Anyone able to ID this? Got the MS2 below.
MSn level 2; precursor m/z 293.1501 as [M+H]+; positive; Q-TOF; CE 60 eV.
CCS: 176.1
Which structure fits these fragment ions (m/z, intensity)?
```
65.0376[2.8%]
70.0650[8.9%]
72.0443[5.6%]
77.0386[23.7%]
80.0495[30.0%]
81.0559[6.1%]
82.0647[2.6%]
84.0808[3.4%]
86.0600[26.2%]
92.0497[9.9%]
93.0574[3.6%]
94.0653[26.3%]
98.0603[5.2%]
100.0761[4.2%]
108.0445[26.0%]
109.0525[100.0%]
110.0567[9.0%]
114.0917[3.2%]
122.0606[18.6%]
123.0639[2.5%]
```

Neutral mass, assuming [M+H]+: 293.1501 - 1.0073 = 292.1428 Da.
Mass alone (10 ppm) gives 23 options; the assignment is C15H20N2O4, error +1.8 ppm, RDBE 7.
Product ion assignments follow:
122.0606 C7H8NO+, loss of C8H13NO3
109.0525 C6H7NO+, loss of C9H14NO3
108.0445 C6H6NO+, loss of C9H15NO3
94.0653 C6H8N+, loss of C9H13NO4
86.0600 C4H8NO+, loss of C11H13NO3
80.0495 C5H6N+, loss of C10H15NO4
77.0386 C6H5+, loss of C9H16N2O4; phenyl
Q: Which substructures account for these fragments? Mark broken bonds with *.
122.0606 *COc1ccc(N*)cc1
109.0525 *Nc1ccc(O*)cc1
108.0445 *Nc1ccc(O*)cc1
94.0653 *Nc1ccc(*)cc1
Best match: CC(=O)Nc1ccc(OCC(=O)N2CCOC(C)C2)cc1 [C15H20N2O4]
